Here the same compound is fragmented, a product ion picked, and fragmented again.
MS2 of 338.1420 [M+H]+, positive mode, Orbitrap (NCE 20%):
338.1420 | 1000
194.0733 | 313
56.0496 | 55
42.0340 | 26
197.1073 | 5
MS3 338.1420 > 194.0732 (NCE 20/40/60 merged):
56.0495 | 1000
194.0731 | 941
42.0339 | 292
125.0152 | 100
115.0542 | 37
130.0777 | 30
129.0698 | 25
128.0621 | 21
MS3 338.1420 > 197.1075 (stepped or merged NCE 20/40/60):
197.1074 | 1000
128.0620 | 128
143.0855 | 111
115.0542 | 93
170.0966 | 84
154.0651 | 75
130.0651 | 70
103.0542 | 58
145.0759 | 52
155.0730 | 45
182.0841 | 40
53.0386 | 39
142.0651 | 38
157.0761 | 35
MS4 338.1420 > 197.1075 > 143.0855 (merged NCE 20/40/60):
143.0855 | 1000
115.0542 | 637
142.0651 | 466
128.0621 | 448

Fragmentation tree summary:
C20H21ClN3+ -(C9H8N2)-> C11H13ClN+
C20H21ClN3+ -(C7H8ClN)-> C13H13N2+ -(C2H2N2)-> C11H11+
{"formula": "C20H20ClN3", "smiles": "Clc1ccc(C2(c3ccc(-c4cn[nH]c4)cc3)CCNCC2)cc1"}
